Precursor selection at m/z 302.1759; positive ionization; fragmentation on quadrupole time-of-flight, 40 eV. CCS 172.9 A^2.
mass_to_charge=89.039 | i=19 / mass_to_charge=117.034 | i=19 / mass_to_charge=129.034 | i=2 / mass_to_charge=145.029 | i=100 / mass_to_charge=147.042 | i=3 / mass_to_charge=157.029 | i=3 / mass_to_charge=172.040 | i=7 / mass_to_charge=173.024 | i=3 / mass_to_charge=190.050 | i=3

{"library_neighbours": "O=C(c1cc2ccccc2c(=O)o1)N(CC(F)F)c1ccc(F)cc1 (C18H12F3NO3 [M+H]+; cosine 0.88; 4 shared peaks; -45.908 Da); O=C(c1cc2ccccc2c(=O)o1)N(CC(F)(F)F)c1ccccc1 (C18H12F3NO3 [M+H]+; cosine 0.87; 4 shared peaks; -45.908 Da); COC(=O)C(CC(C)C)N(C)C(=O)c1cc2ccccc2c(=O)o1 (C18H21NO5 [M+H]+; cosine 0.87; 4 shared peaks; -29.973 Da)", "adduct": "[M+H]+", "neutral_mass": "301.1678", "formula": "C18H23NO3", "fragments": "172.040 C10H6NO2+; 145.029 C9H5O2+; 117.034 C8H5O+", "smiles": "CCC(C)N(C(=O)c1cc2ccccc2c(=O)o1)C(C)CC"}
